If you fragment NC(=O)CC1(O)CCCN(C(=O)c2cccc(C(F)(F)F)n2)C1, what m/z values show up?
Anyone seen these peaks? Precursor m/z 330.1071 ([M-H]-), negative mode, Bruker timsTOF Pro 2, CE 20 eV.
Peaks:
strong (>30%): 271.070 [C12H10F3N2O2-]
medium (5-30%): 243.075 [C11H10F3N2O-] 253.060 [C12H8F3N2O-]
weak (<5%): 201.068
Ion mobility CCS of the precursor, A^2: 169.6
